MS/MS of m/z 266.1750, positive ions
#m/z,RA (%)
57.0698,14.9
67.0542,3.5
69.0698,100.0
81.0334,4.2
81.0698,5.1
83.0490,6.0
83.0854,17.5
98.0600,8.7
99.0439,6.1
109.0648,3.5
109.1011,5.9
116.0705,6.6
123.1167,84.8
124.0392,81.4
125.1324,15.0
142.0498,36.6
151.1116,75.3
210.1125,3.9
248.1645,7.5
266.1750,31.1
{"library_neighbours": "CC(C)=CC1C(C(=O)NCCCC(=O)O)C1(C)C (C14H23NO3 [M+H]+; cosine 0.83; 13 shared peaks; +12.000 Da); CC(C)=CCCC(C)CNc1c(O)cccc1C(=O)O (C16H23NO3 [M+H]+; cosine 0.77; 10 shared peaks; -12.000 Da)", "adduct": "[M+H]+", "neutral_mass": "265.1678", "formula": "C15H23NO3", "fragments": "124.0392 C6H6NO2+; 123.1167 C9H15+; 69.0698 C5H9+", "smiles": "CC(C)=CC1C(C(=O)NC2CC(C(=O)O)C2)C1(C)C", "instrument": "Orbitrap ID-X", "collision_energy": "NCE 20"}
